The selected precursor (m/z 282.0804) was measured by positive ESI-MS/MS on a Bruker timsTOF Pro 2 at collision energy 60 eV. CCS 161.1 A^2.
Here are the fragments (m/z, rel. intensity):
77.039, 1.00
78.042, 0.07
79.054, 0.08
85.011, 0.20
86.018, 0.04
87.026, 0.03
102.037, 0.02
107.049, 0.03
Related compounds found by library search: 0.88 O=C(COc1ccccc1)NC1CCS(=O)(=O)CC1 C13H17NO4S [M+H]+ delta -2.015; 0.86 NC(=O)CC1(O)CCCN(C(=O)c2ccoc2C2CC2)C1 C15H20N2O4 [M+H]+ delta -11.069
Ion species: [M+H]+
Anyone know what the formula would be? C13H15NO4S
Exercise: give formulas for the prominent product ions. 107.049 C7H7O+, 87.026 C4H7S+, 86.018 C4H6S+, 85.011 C4H5S+, 79.054 C6H7+, 77.039 C6H5+
Neutral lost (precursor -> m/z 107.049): C6H9NO3S
Do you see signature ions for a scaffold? 77.039 = phenyl
Substructure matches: carboxylic acid; amide; thioether; benzene ring
Structure, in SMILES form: O=C(COc1ccccc1)NC1(C(=O)O)CCSC1
